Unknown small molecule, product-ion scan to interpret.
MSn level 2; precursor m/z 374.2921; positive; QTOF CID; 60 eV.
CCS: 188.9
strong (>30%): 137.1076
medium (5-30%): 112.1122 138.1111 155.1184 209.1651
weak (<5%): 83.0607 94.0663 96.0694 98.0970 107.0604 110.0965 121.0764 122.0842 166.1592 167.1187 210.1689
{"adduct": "[M+H]+", "formula": "C21H35N5O", "smiles": "CC(NC(=O)N1CC(C)(C)C1c1nccn1C)C1CCCN(C2CCC2)C1"}
